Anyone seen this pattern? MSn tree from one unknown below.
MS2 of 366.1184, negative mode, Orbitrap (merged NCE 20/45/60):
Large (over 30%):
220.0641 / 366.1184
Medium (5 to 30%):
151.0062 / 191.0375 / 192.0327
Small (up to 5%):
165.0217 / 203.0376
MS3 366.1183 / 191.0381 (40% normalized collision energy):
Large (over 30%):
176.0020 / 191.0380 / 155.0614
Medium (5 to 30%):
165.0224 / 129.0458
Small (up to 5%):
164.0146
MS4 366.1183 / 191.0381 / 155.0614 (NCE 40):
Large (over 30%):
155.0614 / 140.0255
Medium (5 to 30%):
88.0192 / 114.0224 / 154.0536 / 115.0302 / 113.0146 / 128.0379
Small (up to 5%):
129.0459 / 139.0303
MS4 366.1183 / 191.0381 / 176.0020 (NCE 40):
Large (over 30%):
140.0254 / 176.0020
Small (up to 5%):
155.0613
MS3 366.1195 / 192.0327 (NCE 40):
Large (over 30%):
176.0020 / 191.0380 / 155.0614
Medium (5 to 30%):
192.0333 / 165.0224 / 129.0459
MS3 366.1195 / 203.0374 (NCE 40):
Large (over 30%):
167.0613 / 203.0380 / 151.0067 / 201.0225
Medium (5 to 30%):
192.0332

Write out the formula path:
C18H19ClF2N3O-, minus C8H11F2NO gives C10H8ClN2-, minus ClH gives C10H7N2-
C18H19ClF2N3O-, minus C9H12F2O gives C9H7ClN3-
C18H19ClF2N3O-, minus C7H11F2NO gives C11H8ClN2-
Which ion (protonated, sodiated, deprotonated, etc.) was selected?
[M-H]-
Chemical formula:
C18H20ClF2N3O
Candidate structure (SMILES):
O=C(C1CCC(F)(F)CC1)N1CCCC1c1nc2ccc(Cl)cc2[nH]1
